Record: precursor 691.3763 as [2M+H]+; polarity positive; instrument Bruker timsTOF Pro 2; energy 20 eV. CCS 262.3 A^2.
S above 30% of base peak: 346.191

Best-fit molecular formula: C22H23N3O. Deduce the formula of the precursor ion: C44H47N6O2+.
